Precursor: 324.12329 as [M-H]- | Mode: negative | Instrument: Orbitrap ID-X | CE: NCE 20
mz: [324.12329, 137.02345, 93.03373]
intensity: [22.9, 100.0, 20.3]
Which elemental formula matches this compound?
C19H19NO4
Which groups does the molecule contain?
carboxylic acid; amide; benzene ring
Translate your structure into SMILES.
O=C(O)c1ccc(OCCNC(=O)C2CCc3ccccc32)cc1
Can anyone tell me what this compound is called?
4-{2-[(2,3-dihydro-1H-inden-1-yl)formamido]ethoxy}benzoic acid
